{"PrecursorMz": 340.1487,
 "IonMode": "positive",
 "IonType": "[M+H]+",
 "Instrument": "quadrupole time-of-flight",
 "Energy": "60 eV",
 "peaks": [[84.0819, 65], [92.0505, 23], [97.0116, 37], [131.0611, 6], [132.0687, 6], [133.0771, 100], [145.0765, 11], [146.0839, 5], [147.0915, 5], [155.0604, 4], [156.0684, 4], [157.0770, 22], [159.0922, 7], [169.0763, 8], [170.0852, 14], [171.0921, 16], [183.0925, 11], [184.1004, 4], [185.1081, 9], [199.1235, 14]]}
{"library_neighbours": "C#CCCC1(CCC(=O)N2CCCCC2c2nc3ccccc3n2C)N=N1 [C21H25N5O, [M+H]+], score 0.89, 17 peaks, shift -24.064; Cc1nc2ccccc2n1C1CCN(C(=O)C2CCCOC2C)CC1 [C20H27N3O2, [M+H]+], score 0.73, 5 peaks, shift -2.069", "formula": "C19H21N3OS", "fragments": "157.0770 C10H9N2+; 133.0771 C8H9N2+; 97.0116 C5H5S+; 92.0505 C6H6N+; 84.0819 C5H10N+", "diagnostic_ions": "84.0819 = tetrahydropyridinium (piperidine type)", "name": "1-[2-(1-methyl-1H-1,3-benzodiazol-2-yl)piperidin-1-yl]-2-(thiophen-2-yl)ethan-1-one", "smiles": "c1ccc2nc(C3CCCCN3C(=O)Cc3cccs3)n(C)c2c1"}
